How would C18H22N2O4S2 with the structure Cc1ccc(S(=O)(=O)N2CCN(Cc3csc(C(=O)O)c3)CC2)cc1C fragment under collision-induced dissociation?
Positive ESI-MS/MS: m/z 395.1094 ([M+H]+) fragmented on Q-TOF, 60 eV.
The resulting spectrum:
strong (>30%): 141.001
medium (5-30%): 97.011 122.990
weak (<5%): 83.061 94.996 184.043
CCS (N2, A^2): 195.6
